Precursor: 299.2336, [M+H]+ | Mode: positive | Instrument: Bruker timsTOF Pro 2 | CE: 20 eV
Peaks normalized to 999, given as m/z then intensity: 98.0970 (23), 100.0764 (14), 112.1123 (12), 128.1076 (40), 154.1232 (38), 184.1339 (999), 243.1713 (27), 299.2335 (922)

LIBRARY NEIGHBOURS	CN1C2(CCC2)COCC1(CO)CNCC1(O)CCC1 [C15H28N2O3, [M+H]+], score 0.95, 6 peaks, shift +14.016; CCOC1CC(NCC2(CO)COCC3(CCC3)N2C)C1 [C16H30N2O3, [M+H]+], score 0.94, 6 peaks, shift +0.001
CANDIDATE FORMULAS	C16H30N2O3 (+2.3 ppm), C14H27FN6 (-6.0 ppm), C9H27FN8O2 (+7.5 ppm), C11H28F2N6O (-9.9 ppm); 5 CHNOPSFCl formulas within 10 ppm
FORMULA	C16H30N2O3
FRAGMENTS	184.1339 C10H18NO2+, 154.1232 C9H16NO+, 128.1076 C7H14NO+
SMILES	CN1C2(CCC2)COCC1(CO)CNC1COC(C)(C)C1
